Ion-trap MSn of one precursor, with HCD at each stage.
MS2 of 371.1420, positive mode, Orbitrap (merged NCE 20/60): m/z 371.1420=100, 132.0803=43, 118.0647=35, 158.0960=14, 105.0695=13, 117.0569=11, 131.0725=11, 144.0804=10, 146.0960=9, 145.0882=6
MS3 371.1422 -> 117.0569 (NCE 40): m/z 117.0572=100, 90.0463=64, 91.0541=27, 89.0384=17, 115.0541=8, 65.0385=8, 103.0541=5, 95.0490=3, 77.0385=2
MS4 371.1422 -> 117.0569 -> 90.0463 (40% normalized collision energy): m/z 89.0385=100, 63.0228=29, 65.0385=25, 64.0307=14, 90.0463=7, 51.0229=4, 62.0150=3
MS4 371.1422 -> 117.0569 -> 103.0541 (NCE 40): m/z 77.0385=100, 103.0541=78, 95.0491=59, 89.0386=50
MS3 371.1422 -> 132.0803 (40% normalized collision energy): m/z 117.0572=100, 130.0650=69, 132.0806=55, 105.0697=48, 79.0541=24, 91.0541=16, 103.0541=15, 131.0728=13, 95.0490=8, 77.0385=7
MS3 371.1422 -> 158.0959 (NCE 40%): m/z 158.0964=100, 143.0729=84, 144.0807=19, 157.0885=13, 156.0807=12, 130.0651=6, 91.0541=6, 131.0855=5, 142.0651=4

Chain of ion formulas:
C20H23N2O3S+ -(C12H16NO3S)-> C8H7N+ -(CHN)-> C7H6+
C20H23N2O3S+ -(C12H16NO3S)-> C8H7N+ -(N)-> C8H7+
C20H23N2O3S+ -(C11H13NO3S)-> C9H10N+
C20H23N2O3S+ -(C9H11NO3S)-> C11H12N+
{"adduct": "[M+H]+", "formula": "C20H22N2O3S", "smiles": "Cc1ccc(N2C(=O)N(c3cccc(C)c3C)C3CS(=O)(=O)CC32)cc1"}
